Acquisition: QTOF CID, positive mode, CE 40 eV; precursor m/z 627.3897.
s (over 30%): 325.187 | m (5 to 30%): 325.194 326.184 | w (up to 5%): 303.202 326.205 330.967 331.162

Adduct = [2M+Na]+
Formula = C18H26N2O2
